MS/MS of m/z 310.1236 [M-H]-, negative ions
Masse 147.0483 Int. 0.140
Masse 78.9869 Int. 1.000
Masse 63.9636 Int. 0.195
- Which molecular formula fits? C14H21N3O3S
- Annotated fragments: 147.0483 C6H11O2S-, 78.9869 CH3O2S-, 63.9636 O2S-
- What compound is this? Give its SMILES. O=S(=O)(CC(=O)NC1CCc2nccn2C1)C1CCCC1
- Instrument: Bruker timsTOF Pro 2
- Which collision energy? 40 eV
- Collision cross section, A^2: 174.1
